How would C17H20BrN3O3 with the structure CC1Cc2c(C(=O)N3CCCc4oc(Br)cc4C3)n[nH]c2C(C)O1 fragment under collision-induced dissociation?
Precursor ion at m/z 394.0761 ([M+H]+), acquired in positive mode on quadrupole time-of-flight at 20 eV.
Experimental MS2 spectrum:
strong (>30%): 179.082 [C9H11N2O2+] 198.976 [C8H8BrO+] 208.109 [C10H14N3O2+]
medium (5-30%): 136.077 [C8H10NO+] 314.151 [C17H20N3O3+] 394.078 [C17H21BrN3O3+]
weak (<5%): 170.981 [C7H8Br+] 234.124 [C12H16N3O2+]
